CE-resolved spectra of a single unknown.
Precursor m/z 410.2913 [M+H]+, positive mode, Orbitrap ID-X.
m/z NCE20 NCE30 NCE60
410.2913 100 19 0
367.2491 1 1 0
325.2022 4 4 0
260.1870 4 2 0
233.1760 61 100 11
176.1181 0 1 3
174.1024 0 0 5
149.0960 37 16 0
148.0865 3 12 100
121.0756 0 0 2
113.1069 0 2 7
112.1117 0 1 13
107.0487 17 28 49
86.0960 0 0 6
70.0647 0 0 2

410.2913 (C24H36N5O+) dominates at low energy and 148.0865 (C8H10N3+) at high energy.
FRAGMENTS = 233.1760 C13H21N4+; 149.0960 C10H13O+; 148.0865 C8H10N3+; 112.1117 C7H14N+; 107.0487 C7H7O+
FORMULA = C24H35N5O
SMILES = c1(CN2CCc3nc(N4CCN(CCC)CC4)ncc3C2)ccc(OC(C)C)cc1
NAME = 1-(6-{[4-(PROPAN-2-YLOXY)PHENYL]METHYL}-5H,6H,7H,8H-PYRIDO[4,3-D]PYRIMIDIN-2-YL)-4-PROPYLPIPERAZINE
